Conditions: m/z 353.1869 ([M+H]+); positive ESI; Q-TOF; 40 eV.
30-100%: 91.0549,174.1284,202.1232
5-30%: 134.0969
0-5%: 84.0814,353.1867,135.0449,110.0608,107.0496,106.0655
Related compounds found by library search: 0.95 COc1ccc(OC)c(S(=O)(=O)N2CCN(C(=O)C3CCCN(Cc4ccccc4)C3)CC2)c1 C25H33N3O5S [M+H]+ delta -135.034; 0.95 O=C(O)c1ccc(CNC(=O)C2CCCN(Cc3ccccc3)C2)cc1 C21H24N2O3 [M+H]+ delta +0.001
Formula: C21H24N2O3
Peak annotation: 202.1232 C13H16NO+; 174.1284 C12H16N+; 134.0969 C9H12N+; 91.0549 C7H7+; 84.0814 C5H10N+
SMILES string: O=C(NC(C(=O)O)c1ccccc1)C1CCCN(Cc2ccccc2)C1
Name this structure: (2S)-2-[(1-benzylpiperidin-3-yl)formamido]-2-phenylacetic acid
